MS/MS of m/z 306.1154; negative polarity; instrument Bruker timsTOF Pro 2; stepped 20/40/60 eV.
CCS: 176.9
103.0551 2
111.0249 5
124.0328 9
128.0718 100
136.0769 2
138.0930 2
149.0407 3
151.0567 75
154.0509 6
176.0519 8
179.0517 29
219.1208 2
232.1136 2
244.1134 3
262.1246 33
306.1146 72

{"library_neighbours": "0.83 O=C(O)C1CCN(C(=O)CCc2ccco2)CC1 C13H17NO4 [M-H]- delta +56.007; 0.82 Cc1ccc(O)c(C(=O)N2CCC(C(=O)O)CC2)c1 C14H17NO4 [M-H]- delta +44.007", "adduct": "[M-H]-", "neutral_mass": "307.1220", "formula": "C16H18FNO4", "fragments": "262.1246 C15H17FNO2-; 179.0517 C10H8FO2-; 151.0567 C9H8FO-; 128.0718 C6H10NO2-; 124.0328 C7H5FO-", "rdbe": "8", "smiles": "O=C(NC(CC1CC1)C(=O)O)C1COc2cc(F)ccc2C1"}
